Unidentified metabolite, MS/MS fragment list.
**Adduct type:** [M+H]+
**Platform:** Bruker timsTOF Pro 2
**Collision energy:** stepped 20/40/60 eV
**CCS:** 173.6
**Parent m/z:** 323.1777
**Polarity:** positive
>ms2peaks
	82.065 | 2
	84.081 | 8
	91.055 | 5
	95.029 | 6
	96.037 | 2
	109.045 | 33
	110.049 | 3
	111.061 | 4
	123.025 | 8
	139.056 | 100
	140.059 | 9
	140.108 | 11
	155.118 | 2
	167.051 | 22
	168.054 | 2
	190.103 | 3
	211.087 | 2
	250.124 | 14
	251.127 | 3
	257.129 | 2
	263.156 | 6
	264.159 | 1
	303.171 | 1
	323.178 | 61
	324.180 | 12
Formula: C17H23FN2O3
Smiles: CCC(=O)NC1CCCN(C(C(=O)OC)c2ccc(F)cc2)C1
